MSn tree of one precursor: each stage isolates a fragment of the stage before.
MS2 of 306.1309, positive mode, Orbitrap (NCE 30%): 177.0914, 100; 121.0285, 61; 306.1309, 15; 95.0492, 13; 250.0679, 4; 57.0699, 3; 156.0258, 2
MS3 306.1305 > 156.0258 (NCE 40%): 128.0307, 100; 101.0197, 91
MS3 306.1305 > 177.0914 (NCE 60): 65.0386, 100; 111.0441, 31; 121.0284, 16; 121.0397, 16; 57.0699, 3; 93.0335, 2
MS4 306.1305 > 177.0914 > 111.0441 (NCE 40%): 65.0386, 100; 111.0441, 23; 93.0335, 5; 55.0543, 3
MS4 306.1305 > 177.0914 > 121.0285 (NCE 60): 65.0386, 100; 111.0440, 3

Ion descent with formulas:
C17H18F2NO2+ -(C10H14O)-> C7H4F2NO+
C17H18F2NO2+ -(C6H5F2N)-> C11H13O2+ -(C4H8)-> C7H5O2+
1. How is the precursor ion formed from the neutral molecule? [M+H]+
2. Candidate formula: C17H17F2NO2
3. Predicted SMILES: CCCCOc1ccc(C(=O)Nc2ccc(F)cc2F)cc1
